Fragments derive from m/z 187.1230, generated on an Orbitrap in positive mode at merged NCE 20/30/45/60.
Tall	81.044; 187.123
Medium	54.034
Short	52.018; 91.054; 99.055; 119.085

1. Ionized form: [M+H]+
2. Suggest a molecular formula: C12H14N2
3. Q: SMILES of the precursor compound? Cc1cccc(Cc2cnc[nH]2)c1C
4. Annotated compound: Detomidine
